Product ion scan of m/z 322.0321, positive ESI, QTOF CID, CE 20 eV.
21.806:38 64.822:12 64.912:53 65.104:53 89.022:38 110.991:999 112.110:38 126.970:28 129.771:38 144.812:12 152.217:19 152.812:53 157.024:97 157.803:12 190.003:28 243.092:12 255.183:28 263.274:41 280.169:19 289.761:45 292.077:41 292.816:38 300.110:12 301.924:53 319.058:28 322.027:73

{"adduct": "[M+H]+", "neutral_mass": "321.0242", "formula": "C13H11N3O3S2", "rdbe": "10", "smiles": "CS(=O)(=O)Nc1cccc(-c2noc(-c3ccsc3)n2)c1"}
